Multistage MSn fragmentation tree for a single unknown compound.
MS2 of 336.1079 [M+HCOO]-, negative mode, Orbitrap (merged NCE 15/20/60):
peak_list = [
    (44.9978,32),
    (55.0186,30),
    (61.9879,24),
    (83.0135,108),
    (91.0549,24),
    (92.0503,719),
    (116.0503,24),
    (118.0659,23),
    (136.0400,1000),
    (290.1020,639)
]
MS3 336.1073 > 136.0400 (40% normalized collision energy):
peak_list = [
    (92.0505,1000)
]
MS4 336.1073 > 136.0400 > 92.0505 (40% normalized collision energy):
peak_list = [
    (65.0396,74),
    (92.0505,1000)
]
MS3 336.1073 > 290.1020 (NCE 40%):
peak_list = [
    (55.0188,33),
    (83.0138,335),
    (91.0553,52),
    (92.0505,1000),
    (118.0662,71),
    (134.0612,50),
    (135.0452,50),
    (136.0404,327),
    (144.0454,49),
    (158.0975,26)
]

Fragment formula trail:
C16H18NO7- -(C9H12O5)-> C7H6NO2- -(CO2)-> C6H6N-
C16H18NO7- -(CH2O2)-> C15H16NO5-
formula: C15H17NO5
smiles: CC=CC(O)C1OC(=O)CC1Nc1ccc(C(=O)O)cc1
name: 4-[[(2R,3R)-2-[(E,1R)-1-hydroxybut-2-enyl]-5-oxooxolan-3-yl]amino]benzoic acid
